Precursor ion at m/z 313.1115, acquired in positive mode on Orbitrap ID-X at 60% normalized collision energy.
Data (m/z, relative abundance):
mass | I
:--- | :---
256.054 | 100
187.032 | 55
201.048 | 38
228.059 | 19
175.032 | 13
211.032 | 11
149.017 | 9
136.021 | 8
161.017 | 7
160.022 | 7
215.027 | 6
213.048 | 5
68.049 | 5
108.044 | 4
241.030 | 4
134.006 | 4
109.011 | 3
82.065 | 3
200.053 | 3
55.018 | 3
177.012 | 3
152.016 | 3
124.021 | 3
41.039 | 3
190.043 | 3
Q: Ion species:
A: [M+H]+
Q: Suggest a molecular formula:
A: C16H16N4OS
Q: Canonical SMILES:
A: CC(=NC1CC1)c1c(C)[nH]n(-c2nc3ccccc3s2)c1=O
